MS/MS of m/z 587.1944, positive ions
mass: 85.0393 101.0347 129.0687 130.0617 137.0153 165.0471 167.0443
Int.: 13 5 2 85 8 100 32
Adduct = [2M+H]+
Formula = C14H16ClN3O2
Smiles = O=C1NCC(C(=O)NC2(c3ccc(Cl)cc3)CCC2)N1
Instrument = Bruker timsTOF Pro 2
Collision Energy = 40 eV
Ccs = 219.1
